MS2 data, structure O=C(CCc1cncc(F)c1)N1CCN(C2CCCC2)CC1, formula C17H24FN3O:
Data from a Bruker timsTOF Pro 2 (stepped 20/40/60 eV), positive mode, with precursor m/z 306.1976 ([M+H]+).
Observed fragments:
dominant [30-100%]: 87.0917 306.1982 | intermediate [5-30%]: 124.0558 155.1547 195.0924 221.1082 238.1351 263.1550
